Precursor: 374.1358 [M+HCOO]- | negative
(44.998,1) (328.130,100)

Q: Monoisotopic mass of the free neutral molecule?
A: 329.1376
Q: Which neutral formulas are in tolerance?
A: C17H19N3O4 (+0.1 ppm), C17H25ClFNS (-1.3 ppm), C9H23N5O6S (+2.1 ppm), C11H25Cl2N5O2 (-2.8 ppm); 25 CHNOPSFCl formulas within 5 ppm
Q: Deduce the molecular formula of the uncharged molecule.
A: C17H19N3O4
Q: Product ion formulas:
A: 328.130 C17H18N3O4-
Q: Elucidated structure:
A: COC(=O)c1ccc(C(=O)Nc2cnn(C3CCOCC3)c2)cc1
Q: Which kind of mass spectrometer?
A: Orbitrap ID-X
Q: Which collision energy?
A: 20% (normalized)
